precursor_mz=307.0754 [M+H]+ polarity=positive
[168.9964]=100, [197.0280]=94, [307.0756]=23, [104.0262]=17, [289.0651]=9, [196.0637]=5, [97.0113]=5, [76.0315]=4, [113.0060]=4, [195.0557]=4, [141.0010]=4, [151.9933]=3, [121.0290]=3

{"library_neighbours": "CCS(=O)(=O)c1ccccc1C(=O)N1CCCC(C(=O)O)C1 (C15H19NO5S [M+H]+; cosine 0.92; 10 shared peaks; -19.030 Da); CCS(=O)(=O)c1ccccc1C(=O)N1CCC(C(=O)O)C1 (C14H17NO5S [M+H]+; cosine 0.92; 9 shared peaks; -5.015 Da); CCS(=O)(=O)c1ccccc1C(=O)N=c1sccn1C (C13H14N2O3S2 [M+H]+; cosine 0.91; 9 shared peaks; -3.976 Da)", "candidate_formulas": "C14H14N2O4S (+2.3 ppm), C8H17Cl2FN4O3 (+6.4 ppm), C10H20ClFO5S (-7.4 ppm), C8H14ClF3N4O3 (-8.3 ppm); 70 CHNOPSFCl formulas within 10 ppm", "formula": "C14H14N2O4S", "precursor_ion": "C14H15N2O4S+", "fragments": "197.0280 C9H9O3S+; 168.9964 C7H5O3S+; 104.0262 C7H4O+", "smiles": "CCS(=O)(=O)c1ccccc1C(=O)Nc1cnccc1O", "instrument": "Bruker timsTOF Pro 2", "collision_energy": "stepped 20/40/60 eV", "ccs": "163.8"}
